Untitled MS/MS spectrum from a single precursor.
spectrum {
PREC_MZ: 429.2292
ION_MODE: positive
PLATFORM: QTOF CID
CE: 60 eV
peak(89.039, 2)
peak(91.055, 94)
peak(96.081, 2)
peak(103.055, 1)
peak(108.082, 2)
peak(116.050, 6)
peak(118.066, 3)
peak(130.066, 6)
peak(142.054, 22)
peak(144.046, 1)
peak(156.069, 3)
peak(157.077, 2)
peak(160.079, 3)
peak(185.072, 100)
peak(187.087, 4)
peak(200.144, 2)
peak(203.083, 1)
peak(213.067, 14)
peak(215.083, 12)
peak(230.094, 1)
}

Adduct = [M+H]+
Neutral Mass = 428.2212
Precursor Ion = C26H29N4O2+
Fragments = 215.083 C12H11N2O2+, 213.067 C12H9N2O2+, 185.072 C11H9N2O+, 142.054 C9H6N2+, 91.055 C7H7+
Formula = C26H28N4O2
Rdbe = 15
Smiles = n1(-c2ccccc2)nc(C(=O)N2CCC3(CCN(Cc4ccccc4)C3)C2)c(=O)cc1C
